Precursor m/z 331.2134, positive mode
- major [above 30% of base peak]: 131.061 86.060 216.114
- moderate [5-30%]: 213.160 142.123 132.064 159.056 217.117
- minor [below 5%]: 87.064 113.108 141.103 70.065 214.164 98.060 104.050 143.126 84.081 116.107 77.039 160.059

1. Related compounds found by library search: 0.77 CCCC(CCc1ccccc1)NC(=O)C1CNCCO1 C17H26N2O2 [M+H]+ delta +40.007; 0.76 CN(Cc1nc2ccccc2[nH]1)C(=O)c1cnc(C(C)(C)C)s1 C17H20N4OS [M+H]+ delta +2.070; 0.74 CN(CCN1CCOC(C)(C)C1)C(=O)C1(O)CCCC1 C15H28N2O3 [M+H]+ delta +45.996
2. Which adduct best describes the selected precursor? [M+H]+
3. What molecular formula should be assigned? C18H26N4O2
4. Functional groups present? amide; tertiary amine; benzene ring; morpholine; pyrazole
5. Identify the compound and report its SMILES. CN(CCN1CCOC(C)(C)C1)C(=O)Cn1cc2ccccc2n1
6. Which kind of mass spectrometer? Bruker timsTOF Pro 2
7. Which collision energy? 40 eV
8. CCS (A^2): 172.7
